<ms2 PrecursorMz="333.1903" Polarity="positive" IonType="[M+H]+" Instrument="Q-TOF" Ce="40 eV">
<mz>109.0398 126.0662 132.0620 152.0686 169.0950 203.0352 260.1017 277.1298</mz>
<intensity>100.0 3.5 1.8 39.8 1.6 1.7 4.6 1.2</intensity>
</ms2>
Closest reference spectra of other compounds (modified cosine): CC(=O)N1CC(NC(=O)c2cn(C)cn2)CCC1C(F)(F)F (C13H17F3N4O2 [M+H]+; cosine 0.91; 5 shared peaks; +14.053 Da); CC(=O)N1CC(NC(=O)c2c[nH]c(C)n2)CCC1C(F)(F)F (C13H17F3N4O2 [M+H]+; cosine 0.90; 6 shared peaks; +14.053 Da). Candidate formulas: C16H28O7 (-1.4 ppm), C15H23F3N4O (+1.9 ppm), C13H28N6S2 (+4.0 ppm), C12H27F3N4OS (-8.3 ppm); 28 CHNOPSFCl formulas within 10 ppm. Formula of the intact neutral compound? C15H23F3N4O. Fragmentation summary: 260.1017 C11H13F3N3O+; 152.0686 C6H9F3N+; 109.0398 C5H5N2O+. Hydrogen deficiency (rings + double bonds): 5. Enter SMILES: Cc1cc(C(=O)N2CC(N)CCC2C(F)(F)F)nn1C(C)(C)C.
